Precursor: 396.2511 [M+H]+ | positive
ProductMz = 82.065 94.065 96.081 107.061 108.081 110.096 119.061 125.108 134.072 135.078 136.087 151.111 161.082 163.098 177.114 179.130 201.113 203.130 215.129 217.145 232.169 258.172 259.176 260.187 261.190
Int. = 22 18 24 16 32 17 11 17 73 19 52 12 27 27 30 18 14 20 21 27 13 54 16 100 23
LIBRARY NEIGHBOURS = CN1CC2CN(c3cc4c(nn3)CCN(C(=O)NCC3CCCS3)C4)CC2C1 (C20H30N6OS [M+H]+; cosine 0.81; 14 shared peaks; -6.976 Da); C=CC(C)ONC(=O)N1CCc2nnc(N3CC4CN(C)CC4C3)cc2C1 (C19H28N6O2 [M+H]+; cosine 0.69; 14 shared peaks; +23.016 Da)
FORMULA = C21H29N7O
FRAGMENTS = 260.187 C14H22N5+; 258.172 C14H20N5+; 136.087 C7H10N3+; 134.072 C7H8N3+; 108.081 C7H10N+
SMILES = CN1CC2CN(c3cc4c(nn3)CCN(C(=O)NCC3(CC#N)CC3)C4)CC2C1
INSTRUMENT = Bruker timsTOF Pro 2
COLLISION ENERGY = 60 eV
CCS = 194.2
